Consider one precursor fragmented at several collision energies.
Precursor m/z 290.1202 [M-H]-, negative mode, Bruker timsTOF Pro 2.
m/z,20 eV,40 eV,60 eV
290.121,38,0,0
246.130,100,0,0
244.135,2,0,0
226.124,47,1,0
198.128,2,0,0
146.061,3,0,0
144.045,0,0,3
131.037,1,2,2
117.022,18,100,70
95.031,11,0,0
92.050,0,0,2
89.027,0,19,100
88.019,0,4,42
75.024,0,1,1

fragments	246.130 C15H17FNO-, 226.124 C12H17FNO2-, 117.022 C7H3NO-, 95.031 C6H4F-
formula	C16H18FNO3
smiles	O=C(O)c1ccc(C(=O)NCCCC2C=CCC2)c(F)c1
